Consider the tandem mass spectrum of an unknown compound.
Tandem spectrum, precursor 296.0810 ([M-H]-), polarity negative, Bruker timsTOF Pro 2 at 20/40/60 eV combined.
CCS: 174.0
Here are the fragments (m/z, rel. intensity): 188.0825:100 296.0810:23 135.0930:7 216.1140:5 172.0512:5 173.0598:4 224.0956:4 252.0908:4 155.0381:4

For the [M-H]- case the neutral comes to 296.0810 + 1.0073 = 297.0883 Da.
Got 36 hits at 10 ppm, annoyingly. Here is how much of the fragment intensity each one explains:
C6H15F4N5O2S +0.1 ppm, 96%
C13H16ClN3O3 +0.9 ppm, 100%
C12H16N3O4P +1.5 ppm, 100%
C11H12FN5O4 +3.2 ppm, 96%
C7H17ClN7O2P +4.3 ppm, 97%
Fragments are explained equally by C13H16ClN3O3 and C12H16N3O4P; identified formula C13H16ClN3O3 (+0.9 ppm, RDBE 7).
So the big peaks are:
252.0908 C12H15ClN3O-, loss of carbon dioxide (CO2)
224.0956 C11H15ClN3-, loss of C2O3
216.1140 C12H14N3O-, loss of CHClO2
188.0825 C10H10N3O-, loss of C3H5ClO2
172.0512 C9H6N3O-, loss of C4H9ClO2
155.0381 C7H8ClN2-, loss of C6H7NO3
Best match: CC(C)c1ncc(Cl)c(C(=O)NC2(C(=O)O)CCC2)n1 [C13H16ClN3O3]
